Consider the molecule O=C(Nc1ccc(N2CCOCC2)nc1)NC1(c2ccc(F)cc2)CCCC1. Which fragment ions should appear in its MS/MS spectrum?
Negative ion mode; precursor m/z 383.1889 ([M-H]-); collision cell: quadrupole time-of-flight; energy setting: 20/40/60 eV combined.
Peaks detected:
m/z (Th)	Abundance
120.057	9
132.058	10
133.065	6
134.072	5
178.099	100
383.190	15
Ion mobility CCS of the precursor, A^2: 204.6
